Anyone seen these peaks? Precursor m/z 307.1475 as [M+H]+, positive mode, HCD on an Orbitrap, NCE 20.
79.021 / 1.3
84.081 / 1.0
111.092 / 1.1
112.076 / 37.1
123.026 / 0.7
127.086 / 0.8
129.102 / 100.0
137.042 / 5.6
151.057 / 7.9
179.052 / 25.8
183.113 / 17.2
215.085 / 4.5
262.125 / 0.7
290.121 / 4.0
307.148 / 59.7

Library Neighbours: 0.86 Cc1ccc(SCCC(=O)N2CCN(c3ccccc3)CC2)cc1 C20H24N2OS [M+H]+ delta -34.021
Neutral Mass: 306.1402
Candidate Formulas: C16H22N2O2S (+0.1 ppm), C10H21F3N2O5 (-0.1 ppm), C24H18 (-2.0 ppm); 13 CHNOPSFCl formulas within 5 ppm
Formula: C16H22N2O2S
Precursor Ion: C16H23N2O2S+
Fragments: 290.121 C16H20NO2S+, 215.085 C9H15N2O2S+, 183.113 C9H15N2O2+, 179.052 C10H11OS+, 151.057 C9H11S+, 137.042 C8H9S+, 129.102 C6H13N2O+, 112.076 C6H10NO+
Smiles: Cc1ccc(SCCC(=O)N2CCC(C(N)=O)CC2)cc1
